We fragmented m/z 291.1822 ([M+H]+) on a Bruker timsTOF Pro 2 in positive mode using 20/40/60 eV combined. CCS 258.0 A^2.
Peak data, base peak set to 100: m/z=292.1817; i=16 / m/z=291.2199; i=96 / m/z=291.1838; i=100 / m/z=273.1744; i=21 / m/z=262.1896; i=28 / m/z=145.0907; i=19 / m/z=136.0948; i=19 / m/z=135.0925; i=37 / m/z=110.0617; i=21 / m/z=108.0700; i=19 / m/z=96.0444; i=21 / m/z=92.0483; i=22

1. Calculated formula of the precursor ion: C15H23N4O2+
2. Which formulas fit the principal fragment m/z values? 273.1744 C15H21N4O+, 135.0925 C8H11N2+, 92.0483 C6H6N+
3. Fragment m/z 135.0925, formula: C8H11N2+
4. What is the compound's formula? C15H22N4O2
5. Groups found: amide, secondary amine, pyrrolidine, pyrazole
6. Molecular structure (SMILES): Cn1nc(CNC(=O)C23CNCC2COC3)cc1C1CC1
